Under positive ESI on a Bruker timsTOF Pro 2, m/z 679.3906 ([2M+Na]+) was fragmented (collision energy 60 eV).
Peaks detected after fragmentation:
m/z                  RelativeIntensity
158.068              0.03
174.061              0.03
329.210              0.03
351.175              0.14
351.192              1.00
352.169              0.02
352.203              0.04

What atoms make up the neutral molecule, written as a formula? C17H24N6O
Which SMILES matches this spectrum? Cc1cc(N2CCCC(NC(=O)c3cc4n(n3)CCC4)C2)n(C)n1
Identity: N-[1-(1,3-dimethyl-1H-pyrazol-5-yl)piperidin-3-yl]-4H,5H,6H-pyrrolo[1,2-b]pyrazole-2-carboxamide
